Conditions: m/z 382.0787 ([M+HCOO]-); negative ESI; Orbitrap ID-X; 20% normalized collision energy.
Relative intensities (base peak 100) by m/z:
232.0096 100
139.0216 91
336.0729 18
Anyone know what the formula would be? C16H19NO3S2
Which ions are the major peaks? 336.0729 C16H18NO3S2-
Putative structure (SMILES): CC(=O)c1ccc(CCNS(=O)(=O)CCc2ccccc2)s1
